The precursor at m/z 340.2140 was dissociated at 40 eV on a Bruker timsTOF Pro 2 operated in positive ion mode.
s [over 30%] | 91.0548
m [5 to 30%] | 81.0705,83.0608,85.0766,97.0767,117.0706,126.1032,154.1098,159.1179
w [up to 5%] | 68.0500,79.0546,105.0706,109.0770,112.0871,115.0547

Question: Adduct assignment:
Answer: [M+H]+
Question: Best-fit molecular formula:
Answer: C19H25N5O
Question: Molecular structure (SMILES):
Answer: NC1CN(C(=O)C2CCC(c3ccccc3)CC2)CC1n1ccnn1
